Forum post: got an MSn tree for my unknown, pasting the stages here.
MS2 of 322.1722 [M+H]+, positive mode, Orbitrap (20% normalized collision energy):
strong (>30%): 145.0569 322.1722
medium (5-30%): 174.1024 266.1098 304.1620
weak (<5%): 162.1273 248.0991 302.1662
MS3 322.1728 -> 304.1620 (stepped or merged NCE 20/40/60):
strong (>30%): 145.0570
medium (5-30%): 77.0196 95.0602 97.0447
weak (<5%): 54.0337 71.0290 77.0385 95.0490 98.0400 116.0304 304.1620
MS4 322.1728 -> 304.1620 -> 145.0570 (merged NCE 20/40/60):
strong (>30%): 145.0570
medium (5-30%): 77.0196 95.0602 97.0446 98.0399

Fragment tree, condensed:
C17H22F2N3O+ -(H2O)-> C17H20F2N3+ -(C11H13N)-> C6H7F2N2+
Formula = C17H21F2N3O
Smiles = CCC(C)c1ccc(NC(=O)Cn2nc(C(F)F)cc2C)cc1
Name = N-(4-sec-butylphenyl)-2-[3-(difluoromethyl)-5-methyl-1H-pyrazol-1-yl]acetamide
